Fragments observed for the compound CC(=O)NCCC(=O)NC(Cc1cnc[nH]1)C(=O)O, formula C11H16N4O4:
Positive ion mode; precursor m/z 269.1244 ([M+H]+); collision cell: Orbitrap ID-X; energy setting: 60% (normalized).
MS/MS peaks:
> 30 %	110.0710 [C5H8N3+]
5–30 %	72.0441 [C3H6NO+]; 83.0601 [C4H7N2+]; 93.0445 [C5H5N2+]; 95.0601 [C5H7N2+]; 55.0177 [C3H3O+]
≤ 5 %	114.0547 [C5H8NO2+]
